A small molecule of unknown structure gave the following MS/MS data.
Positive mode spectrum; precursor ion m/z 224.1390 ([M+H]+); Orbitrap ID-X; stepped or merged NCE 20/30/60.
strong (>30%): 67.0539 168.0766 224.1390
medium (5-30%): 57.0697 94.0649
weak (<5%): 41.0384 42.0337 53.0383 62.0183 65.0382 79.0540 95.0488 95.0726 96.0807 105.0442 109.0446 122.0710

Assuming [M+H]+, subtracting the adduct gives 224.1390 - 1.0073 = 223.1317 Da for the neutral.
Searched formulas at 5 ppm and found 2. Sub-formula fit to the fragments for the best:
C11H17N3O2 -1.6 ppm, 97%
C6H18ClN7 +2.3 ppm, 7%
Most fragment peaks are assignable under C11H17N3O2, so it is kept (-1.6 ppm, RDBE 5).
Fragment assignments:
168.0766 C7H10N3O2+, loss of butene (C4H8)
122.0710 C6H8N3+, loss of C5H10O2
67.0539 C5H7+, loss of C6H11N3O2
57.0697 C4H9+, loss of C7H9N3O2; butyl cation
41.0384 C3H5+, loss of C8H13N3O2
The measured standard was 1-(2-methylpropyl)-4,5,6,7-tetrahydro-1H-1,2,3-benzotriazole-6-carboxylic acid (C11H17N3O2), SMILES CC(C)Cn1nnc2c1CC(C(=O)O)CC2.
